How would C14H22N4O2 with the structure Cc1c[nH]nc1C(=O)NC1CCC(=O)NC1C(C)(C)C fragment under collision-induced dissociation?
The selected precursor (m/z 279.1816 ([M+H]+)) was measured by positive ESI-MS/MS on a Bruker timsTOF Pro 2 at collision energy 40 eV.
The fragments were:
84.0449(17),
95.0863(4),
98.0605(12),
109.0400(100),
109.1018(4),
126.0665(2)
Ion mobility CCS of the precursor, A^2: 170.6
